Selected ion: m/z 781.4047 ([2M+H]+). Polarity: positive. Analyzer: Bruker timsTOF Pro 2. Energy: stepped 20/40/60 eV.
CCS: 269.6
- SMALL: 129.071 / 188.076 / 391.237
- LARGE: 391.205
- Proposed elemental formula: C21H30N2O3S
- What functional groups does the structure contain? amide, benzene ring, morpholine
- Output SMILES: CN=S1(=O)CCC2(CC1)CN(C(=O)CC1CCc3ccccc3C1)CCO2
